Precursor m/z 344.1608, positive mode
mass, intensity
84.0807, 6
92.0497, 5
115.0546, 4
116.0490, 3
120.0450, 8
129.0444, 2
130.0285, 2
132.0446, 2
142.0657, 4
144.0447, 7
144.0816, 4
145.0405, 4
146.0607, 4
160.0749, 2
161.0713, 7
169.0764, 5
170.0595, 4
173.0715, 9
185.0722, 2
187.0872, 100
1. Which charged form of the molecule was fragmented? [M+H]+
2. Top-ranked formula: C18H21N3O4
3. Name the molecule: 1-[4-(4-oxo-3,4-dihydroquinazolin-2-yl)butanamido]cyclopentane-1-carboxylic acid
4. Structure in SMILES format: O=C(CCCc1nc2ccccc2c(=O)[nH]1)NC1(C(=O)O)CCCC1
5. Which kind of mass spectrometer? Bruker timsTOF Pro 2
6. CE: 60 eV
7. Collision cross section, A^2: 181.8
